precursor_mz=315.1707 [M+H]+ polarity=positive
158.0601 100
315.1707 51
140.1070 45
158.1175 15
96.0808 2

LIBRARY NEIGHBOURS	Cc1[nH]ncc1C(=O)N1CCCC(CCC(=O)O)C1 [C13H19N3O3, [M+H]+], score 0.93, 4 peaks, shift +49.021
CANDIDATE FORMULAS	C11H22N8OS (-1.0 ppm), C18H22N2O3 (+1.2 ppm), C11H28ClN4O2P (-1.3 ppm), C16H24F2N2S (+1.9 ppm), C14H26F3O2P (+3.7 ppm); 19 CHNOPSFCl formulas within 5 ppm
FORMULA	C18H22N2O3
FRAGMENTS	158.1175 C8H16NO2+, 158.0601 C10H8NO+, 140.1070 C8H14NO+
SMILES	C(=O)(O)CCC1CCCN(C(=O)c2c(C)[nH]c3ccccc23)C1
INSTRUMENT	Orbitrap ID-X
COLLISION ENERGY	NCE 20%
